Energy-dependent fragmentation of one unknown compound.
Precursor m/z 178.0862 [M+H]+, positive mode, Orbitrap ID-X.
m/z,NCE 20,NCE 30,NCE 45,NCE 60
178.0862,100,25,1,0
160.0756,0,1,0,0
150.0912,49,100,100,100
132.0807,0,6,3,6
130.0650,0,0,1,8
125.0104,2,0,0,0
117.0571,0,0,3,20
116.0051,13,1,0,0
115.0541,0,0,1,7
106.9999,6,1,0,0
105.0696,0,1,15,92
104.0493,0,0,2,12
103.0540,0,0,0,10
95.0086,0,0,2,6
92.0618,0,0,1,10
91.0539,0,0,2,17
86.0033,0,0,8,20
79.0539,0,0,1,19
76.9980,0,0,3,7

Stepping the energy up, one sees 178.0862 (C10H12NO2+) lose its lead to 150.0912 (C9H12NO+).
Fragments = 150.0912 C9H12NO+, 117.0571 C8H7N+, 104.0493 C7H6N+, 103.0540 C8H7+
Formula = C10H11NO2
Smiles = O=C(O)c1cc2c(cn1)CCCC2
